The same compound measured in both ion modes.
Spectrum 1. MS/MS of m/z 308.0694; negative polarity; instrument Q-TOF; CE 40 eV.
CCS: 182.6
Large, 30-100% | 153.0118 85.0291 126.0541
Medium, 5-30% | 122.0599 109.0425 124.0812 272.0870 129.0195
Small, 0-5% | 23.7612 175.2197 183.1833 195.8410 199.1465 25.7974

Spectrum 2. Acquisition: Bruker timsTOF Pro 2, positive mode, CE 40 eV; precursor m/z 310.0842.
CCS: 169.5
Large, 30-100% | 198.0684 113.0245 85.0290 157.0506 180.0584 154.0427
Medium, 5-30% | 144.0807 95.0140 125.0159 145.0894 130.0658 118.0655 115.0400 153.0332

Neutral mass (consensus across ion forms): 309.0767 from 308.0694 as [M-H]-; 309.0769 from 310.0842 as [M+H]+
Formula	C15H16ClNO4
Fragments	from the [M-H]- precursor, 153.0118 C8H6ClO-; 126.0541 C6H8NO2-; 122.0599 C7H8NO-; 85.0291 C4H5O2-
Smiles	C(=O)(O)C1CC1C(=O)N1CCOC(c2ccccc2Cl)C1
